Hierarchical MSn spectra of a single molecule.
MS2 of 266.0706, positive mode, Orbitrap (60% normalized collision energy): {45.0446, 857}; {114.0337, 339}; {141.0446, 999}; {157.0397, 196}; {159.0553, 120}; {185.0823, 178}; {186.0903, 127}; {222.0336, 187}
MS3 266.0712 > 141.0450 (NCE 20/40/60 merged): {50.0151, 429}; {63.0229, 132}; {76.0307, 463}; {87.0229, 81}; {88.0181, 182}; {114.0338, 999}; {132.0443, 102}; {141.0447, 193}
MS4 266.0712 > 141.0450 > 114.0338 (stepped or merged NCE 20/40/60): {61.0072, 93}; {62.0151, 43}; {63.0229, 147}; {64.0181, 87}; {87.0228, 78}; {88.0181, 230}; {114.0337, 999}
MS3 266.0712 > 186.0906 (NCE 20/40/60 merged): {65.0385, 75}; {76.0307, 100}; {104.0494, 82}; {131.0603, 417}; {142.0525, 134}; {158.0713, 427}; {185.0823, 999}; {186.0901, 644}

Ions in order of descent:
C10H12N5O2S+ -(H2NO2S)-> C10H10N4+
adduct: [M+H]+
formula: C10H11N5O2S
class: Benzenesulfonamides
smiles: Nc1cc(Nc2ccc(S(N)(=O)=O)cc2)ncn1
name: 4-[(6-AMINO-4-PYRIMIDINYL)AMINO]BENZENESULFONAMIDE
